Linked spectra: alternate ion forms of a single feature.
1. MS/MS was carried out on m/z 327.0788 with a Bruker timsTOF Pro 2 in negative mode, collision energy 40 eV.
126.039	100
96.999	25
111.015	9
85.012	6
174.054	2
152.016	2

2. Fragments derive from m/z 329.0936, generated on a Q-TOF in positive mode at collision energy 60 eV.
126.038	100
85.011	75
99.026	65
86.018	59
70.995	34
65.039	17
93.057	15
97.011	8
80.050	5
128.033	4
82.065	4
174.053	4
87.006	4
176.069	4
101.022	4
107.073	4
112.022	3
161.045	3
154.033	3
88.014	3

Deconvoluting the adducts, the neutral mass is 328.0861 from 327.0788 as [M-H]-, 328.0863 from 329.0936 as [M+H]+.
formula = C15H15F3N2OS
fragments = from the [M+H]+ precursor, 176.069 C8H9F3N+; 174.053 C8H7F3N+; 126.038 C6H8NS+; 107.073 C7H9N+; 97.011 C5H5S+
smiles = CCc1csc(CC(=O)Nc2ccc(C)c(C(F)(F)F)c2)n1
name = 2-(4-ethyl-1,3-thiazol-2-yl)-N-[4-methyl-3-(trifluoromethyl)phenyl]acetamide
